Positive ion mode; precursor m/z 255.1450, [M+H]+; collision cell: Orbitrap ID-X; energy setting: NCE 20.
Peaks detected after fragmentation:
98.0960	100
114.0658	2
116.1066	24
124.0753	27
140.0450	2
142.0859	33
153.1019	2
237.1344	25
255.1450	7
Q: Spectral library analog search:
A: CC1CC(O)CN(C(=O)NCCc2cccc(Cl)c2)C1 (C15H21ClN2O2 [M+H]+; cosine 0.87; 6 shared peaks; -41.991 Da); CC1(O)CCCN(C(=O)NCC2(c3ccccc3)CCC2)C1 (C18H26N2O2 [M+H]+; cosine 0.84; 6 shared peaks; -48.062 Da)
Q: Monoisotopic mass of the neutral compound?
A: 254.1379
Q: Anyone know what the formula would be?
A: C11H18N4O3
Q: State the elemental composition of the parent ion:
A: C11H19N4O3+
Q: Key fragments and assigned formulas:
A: 237.1344 C11H17N4O2+, 142.0859 C7H12NO2+, 124.0753 C7H10NO+, 116.1066 C6H14NO+, 98.0960 C6H12N+
Q: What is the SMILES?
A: Cc1nc(CNC(=O)N2CCCC(C)(O)C2)no1
